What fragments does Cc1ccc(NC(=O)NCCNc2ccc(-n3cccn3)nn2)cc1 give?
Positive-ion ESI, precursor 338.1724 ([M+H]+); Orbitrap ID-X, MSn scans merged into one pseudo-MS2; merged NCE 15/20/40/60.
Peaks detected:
231.0990 100 C10H11N6O+
188.0931 30 C9H10N5+
120.0555 9 C6H6N3+
42.0339 7 C2H4N+
69.0447 5 C3H5N2+
161.0821 5
68.0368 4 C3H4N2+
79.0290 4 C4H3N2+
